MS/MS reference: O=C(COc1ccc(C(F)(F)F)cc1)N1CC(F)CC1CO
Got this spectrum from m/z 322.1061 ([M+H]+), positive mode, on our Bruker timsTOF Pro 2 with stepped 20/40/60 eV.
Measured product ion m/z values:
102.0715 <35>(C5H9FN+) 127.0358 <25>(C7H5F2+) 143.0750 <31>(C7H10FNO+) 145.0264 <82>(C7H4F3+) 175.0370 <41>(C8H6F3O+) 276.1010 <18>(C13H14F4NO+) 304.0963 <58>(C14H14F4NO2+) 322.1064 <100>(C14H16F4NO3+)
